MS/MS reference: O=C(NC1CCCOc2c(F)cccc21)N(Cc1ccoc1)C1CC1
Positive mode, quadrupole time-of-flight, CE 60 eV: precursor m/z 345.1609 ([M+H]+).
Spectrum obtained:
77.039 : 6.8 / 81.034 : 100.0 / 83.030 : 3.7 / 91.055 : 19.9 / 97.045 : 3.2 / 102.047 : 6.2 / 105.034 : 4.4 / 109.045 : 54.6 / 115.055 : 45.5 / 117.070 : 52.6 / 125.040 : 76.8 / 127.055 : 11.0 / 130.042 : 4.9 / 137.077 : 3.9 / 145.065 : 14.4 / 146.053 : 2.2 / 149.041 : 2.0 / 150.048 : 19.5 / 165.072 : 10.9
